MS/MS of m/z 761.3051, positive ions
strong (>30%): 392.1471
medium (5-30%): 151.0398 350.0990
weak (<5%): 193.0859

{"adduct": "[2M+Na]+", "formula": "C21H23NO5", "precursor_ion": "C42H46N2NaO10+", "smiles": "COc1cc(C(=O)OCC(=O)N2CCc3ccccc32)ccc1OC(C)C", "instrument": "Bruker timsTOF Pro 2", "collision_energy": "60 eV", "ccs": "274.4"}
